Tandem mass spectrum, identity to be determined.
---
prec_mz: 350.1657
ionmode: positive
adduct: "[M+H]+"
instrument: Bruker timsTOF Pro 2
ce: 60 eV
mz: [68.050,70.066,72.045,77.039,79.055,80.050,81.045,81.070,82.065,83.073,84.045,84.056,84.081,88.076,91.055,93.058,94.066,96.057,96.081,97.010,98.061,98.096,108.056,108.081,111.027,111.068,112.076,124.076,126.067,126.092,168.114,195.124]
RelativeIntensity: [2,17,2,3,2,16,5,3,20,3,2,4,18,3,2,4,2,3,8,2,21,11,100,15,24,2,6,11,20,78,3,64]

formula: C16H23N5O2S
groups: amide, tertiary amine, morpholine, thiophene
smiles: CC(C(=O)NCCc1cccs1)N1CCOC(Cn2cncn2)C1
name: N-[2-(thiophen-2-yl)ethyl]-2-{2-[(1H-1,2,4-triazol-1-yl)methyl]morpholin-4-yl}propanamide
